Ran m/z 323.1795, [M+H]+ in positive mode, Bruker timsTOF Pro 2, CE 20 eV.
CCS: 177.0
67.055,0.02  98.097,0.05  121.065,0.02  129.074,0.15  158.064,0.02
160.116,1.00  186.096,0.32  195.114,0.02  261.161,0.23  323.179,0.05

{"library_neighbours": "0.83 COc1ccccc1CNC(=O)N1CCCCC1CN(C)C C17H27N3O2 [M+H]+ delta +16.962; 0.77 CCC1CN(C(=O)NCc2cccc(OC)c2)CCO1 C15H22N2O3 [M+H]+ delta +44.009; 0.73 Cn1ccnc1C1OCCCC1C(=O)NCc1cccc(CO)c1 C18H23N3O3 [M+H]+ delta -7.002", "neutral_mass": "322.1715", "candidate_formulas": "C17H26N2O2S (+2.2 ppm), C14H24F6O (-2.8 ppm), C13H26N2O7 (-5.5 ppm), C9H22F4N6O2 (-5.6 ppm); 29 CHNOPSFCl formulas within 10 ppm", "formula": "C17H26N2O2S", "fragments": "261.161 C15H21N2O2+; 186.096 C9H16NOS+; 160.116 C8H18NS+; 129.074 C7H13S+; 98.097 C6H12N+", "rdbe": "6", "smiles": "CCSC1CCC(N(C)C(=O)NCCc2ccc(O)cc2)C1"}
